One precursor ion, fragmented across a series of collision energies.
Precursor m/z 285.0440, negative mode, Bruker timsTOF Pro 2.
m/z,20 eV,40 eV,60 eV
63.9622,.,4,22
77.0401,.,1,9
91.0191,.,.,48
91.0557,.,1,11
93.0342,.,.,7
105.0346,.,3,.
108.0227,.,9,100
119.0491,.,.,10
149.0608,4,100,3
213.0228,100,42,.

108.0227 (C6H4O2-) becomes the base peak at high energy, while 213.0228 (C9H9O4S-) holds that role at low energy.
Question: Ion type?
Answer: [M-H]-
Question: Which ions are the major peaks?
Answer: 213.0228 C9H9O4S-, 149.0608 C9H9O2-, 119.0491 C8H7O-, 108.0227 C6H4O2-, 91.0557 C7H7-, 91.0191 C6H3O-, 63.9622 O2S-
Question: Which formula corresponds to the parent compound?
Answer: C12H14O6S
Question: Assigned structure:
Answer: O=C(O)CCS(=O)(=O)c1ccc2c(c1)OCCCO2
